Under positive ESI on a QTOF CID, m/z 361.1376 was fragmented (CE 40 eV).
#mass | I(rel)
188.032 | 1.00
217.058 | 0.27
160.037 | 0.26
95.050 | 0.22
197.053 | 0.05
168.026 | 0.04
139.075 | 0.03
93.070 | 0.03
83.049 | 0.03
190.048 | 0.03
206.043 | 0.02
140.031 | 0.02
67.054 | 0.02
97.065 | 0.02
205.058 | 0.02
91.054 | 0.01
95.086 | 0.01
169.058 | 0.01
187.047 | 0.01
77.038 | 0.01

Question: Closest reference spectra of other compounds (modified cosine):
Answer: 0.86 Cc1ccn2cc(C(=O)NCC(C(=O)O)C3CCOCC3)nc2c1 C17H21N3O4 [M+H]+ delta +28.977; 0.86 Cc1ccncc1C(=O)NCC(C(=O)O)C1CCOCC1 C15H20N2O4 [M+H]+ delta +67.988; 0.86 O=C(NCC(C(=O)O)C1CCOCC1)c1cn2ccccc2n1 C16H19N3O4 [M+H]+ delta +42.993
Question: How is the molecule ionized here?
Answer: [M+H]+
Question: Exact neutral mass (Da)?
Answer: 360.1297
Question: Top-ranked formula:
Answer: C16H19F3N2O4
Question: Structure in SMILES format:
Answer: Cc1nc(C(F)(F)F)ccc1C(=O)NCC(C(=O)O)C1CCOCC1
Question: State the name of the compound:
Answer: 3-{[2-methyl-6-(trifluoromethyl)pyridin-3-yl]formamido}-2-(oxan-4-yl)propanoic acid
